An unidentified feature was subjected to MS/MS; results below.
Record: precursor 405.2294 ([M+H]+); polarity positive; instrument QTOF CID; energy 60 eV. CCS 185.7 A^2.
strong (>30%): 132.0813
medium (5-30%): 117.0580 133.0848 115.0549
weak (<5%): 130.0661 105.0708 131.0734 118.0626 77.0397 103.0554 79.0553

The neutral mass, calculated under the [M+H]+ assumption, is 405.2294 - 1.0073 = 404.2221 Da.
Mass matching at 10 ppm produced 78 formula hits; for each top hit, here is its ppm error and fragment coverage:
C21H29FN4O3 -0.6 ppm, 100%
C15H30FN8O2P +1.9 ppm, 100%
C24H28N4O2 +2.2 ppm, 100%
C14H26F2N10O2 +3.2 ppm, 100%
Tie-break: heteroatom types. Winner C24H28N4O2 (+2.2 ppm, RDBE 13); runner-up C21H29FN4O3 needs more element kinds.
Assigned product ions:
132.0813 C9H10N+, loss of C15H19N3O2
130.0661 C9H8N+, loss of C15H21N3O2
117.0580 C8H7N+, loss of C16H22N3O2
115.0549 C9H7+, loss of C15H22N4O2
105.0708 C8H9+, loss of C16H20N4O2
Output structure O=C(CN1CCc2ccccc21)N1CCN(C(=O)CN2CCc3ccccc32)CC1, formula C24H28N4O2.
